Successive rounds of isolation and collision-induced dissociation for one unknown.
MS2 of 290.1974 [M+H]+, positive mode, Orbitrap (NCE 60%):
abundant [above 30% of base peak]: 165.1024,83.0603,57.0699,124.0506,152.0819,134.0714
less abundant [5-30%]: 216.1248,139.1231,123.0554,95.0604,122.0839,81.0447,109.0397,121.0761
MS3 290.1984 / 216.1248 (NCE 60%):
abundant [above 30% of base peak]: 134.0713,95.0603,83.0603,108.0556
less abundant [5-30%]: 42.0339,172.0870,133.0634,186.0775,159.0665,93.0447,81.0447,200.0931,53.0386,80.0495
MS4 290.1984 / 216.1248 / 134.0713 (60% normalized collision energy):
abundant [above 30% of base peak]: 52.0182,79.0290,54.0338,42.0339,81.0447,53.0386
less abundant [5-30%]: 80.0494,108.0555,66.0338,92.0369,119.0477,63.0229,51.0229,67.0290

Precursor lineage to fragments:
C15H24N5O+, minus C4H10O gives C11H14N5+, minus C4H6N2 gives C7H8N3+
Formula	C15H23N5O
Smiles	CCc1[nH]nc(NC(=O)c2cc(C(C)(C)C)nn2C)c1C
